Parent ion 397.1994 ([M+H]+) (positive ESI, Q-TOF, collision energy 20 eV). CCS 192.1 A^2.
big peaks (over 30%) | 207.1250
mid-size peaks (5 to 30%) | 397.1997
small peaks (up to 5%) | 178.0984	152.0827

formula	C20H24N6O3
groups	methoxy, tertiary amine, benzene ring, piperazine, pyrimidine
smiles	COc1ccnc(N2CCN(Cc3nc(-c4ccc(OCC)cc4)no3)CC2)n1
